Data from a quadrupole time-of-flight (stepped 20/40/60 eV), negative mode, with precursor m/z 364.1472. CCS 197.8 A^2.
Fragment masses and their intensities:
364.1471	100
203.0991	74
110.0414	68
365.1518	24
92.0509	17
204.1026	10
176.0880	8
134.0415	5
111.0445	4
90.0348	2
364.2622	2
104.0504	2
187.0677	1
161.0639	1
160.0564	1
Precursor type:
[M-H]-
Give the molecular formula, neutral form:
C21H20FN3O2
Which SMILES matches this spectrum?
CC(C)c1c(C(=O)Nc2ccc3c(c2)COC3)cnn1-c1ccc(F)cc1
